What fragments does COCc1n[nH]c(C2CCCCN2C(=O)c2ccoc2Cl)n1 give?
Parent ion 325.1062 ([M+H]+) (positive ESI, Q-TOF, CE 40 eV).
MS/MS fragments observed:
s > 30 %: 128.9749. m 5–30 %: 128.0508,148.0874,84.0812. w ≤ 5 %: 86.9639,164.1061,229.1055,136.0874,212.0476,72.9843,107.0609,82.0403,133.0639,135.0929.
CCS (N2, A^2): 171.2
